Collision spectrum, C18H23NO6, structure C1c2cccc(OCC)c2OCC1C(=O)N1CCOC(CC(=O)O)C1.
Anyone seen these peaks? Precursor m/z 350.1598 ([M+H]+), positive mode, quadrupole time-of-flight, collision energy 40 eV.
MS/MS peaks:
major [above 30% of base peak]: 103.0550 [C8H7+] / 121.0652 [C8H9O+] / 128.0714 [C6H10NO2+] / 131.0500 [C9H7O+] / 149.0604 [C9H9O2+] / 177.0916 [C11H13O2+]
moderate [5-30%]: 86.0604 [C4H8NO+] / 146.0819 [C6H12NO3+]
Ion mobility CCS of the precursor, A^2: 184.3
